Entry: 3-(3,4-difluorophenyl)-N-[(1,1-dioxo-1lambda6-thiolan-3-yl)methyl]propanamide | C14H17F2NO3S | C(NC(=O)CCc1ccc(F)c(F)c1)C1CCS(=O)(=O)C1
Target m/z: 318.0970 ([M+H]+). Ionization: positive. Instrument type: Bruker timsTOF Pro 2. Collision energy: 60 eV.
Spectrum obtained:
91.055,12% | 101.039,64% | 115.036,12% C6H5F2+ | 121.046,25% | 127.036,100% C7H5F2+ | 133.032,19% C5H9O2S+ | 139.036,6% C8H5F2+ | 141.052,54% C8H7F2+
Ion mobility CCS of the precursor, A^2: 167.1
